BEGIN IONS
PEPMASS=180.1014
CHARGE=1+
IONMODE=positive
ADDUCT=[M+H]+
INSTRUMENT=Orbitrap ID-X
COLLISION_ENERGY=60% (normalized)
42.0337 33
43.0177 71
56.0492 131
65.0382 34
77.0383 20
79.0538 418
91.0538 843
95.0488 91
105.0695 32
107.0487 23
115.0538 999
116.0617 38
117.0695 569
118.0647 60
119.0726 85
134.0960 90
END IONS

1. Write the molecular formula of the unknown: C10H13NO2
2. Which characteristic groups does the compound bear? carboxylic acid; primary amine; benzene ring
3. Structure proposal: CC(c1ccccc1)C(N)C(=O)O
